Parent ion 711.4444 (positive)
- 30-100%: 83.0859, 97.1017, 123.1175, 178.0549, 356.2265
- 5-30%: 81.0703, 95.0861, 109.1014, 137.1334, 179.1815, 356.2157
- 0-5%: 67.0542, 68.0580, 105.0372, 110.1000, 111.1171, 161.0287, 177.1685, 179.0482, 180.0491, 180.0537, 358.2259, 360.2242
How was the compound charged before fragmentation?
[2M+H]+
What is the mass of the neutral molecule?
355.2181
Which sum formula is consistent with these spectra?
C19H33NO3S
Exercise: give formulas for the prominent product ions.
356.2265 C19H34NO3S+, 178.0549 C6H12NO3S+, 97.1017 C7H13+
Identify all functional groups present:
amide, sulfone
Top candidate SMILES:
O=C(NCC1(C2CCCCC2)CCCCC1)C1CCCCS1(=O)=O
Assigned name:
N-({[1,1'-bi(cyclohexane)]-1-yl}methyl)-1,1-dioxo-1lambda6-thiane-2-carboxamide
Which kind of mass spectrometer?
Bruker timsTOF Pro 2
Collision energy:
60 eV
Collision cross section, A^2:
272.4
